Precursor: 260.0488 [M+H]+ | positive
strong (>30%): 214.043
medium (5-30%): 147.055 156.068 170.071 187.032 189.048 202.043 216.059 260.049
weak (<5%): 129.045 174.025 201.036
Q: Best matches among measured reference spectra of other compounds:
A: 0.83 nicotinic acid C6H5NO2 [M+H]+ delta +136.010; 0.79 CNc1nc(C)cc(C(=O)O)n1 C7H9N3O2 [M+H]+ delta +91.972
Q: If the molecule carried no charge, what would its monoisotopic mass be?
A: 259.0415
Q: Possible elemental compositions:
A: C12H9N3O2S (-0.1 ppm), C7H12F2NO5P (-2.3 ppm), C7H12F3N3S2 (-3.7 ppm), C6H15Cl2N5S (-3.9 ppm), C9H7F2N3O4 (+4.1 ppm); 16 CHNOPSFCl formulas within 5 ppm
Q: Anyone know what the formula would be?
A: C12H9N3O2S
Q: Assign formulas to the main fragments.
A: 216.059 C11H10N3S+; 214.043 C11H8N3S+; 202.043 C10H8N3S+; 201.036 C10H7N3S+; 147.055 C8H7N2O+; 129.045 C8H5N2+
Q: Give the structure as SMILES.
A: O=C([O-])C[n+]1c(-c2cscn2)[nH]c2ccccc21
Q: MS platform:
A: Orbitrap ID-X
Q: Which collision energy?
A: 45% (normalized)
